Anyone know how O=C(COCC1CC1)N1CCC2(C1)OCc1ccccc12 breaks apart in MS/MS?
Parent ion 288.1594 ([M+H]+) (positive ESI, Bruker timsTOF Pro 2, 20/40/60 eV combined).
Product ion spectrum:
Abundant [over 30%]:
158.0975 [C11H12N+]; 234.1140 [C13H16NO3+]
Less abundant [5 to 30%]:
128.0628 [C10H8+]; 129.0707 [C10H9+]; 131.0865 [C10H11+]; 141.0709 [C11H9+]; 143.0746 [C10H9N+]; 216.1031 [C13H14NO2+]; 288.1599 [C17H22NO3+]
Low abundance [up to 5%]:
91.0550 [C7H7+]; 115.0552 [C9H7+]; 127.0548 [C10H7+]; 156.0816 [C11H10N+]; 188.1084 [C12H14NO+]
Ion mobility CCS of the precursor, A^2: 171.6
